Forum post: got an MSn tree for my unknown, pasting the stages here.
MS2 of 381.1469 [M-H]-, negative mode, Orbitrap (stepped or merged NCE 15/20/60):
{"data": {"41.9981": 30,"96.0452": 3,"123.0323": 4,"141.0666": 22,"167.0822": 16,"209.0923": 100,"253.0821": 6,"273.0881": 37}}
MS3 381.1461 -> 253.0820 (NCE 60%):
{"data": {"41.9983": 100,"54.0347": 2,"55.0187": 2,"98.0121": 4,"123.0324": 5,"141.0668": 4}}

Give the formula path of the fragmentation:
C18H22FN2O6- -(C7H9FO)-> C11H13N2O5-
Assigned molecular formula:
C18H23FN2O6
Can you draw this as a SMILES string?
CC(C)C(NC(=O)OCc1ccccc1)C(=O)NC(CC(=O)O)C(=O)CF
